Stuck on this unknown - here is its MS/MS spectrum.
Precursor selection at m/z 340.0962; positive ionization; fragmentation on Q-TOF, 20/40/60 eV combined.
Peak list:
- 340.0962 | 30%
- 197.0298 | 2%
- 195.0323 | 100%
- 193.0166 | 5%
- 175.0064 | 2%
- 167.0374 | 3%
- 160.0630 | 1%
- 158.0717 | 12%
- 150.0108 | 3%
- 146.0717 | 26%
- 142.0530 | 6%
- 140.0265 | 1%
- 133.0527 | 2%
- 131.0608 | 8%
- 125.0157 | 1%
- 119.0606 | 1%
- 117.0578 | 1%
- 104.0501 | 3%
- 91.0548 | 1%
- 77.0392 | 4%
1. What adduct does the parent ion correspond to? [M+H]+
2. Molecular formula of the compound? C17H14ClN5O
3. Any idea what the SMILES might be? c1ccc(-n2ncnc2CNc2ccc(Cl)c3c2C(=O)NC3)cc1
4. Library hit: 4-chloro-7-{[(1-phenyl-1H-1,2,4-triazol-5-yl)methyl]amino}-2,3-dihydro-1H-isoindol-1-one
